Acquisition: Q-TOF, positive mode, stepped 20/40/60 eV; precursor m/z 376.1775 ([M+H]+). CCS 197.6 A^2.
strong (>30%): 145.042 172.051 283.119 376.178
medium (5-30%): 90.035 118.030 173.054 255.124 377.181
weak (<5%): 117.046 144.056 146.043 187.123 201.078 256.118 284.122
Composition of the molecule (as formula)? C21H21N5O2
functional_groups: amide; benzene ring; piperidine
Connectivity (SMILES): c1cc(-n2cncn2)ccc1C(=O)N1CCCC(C(=O)Nc2ccccc2)C1
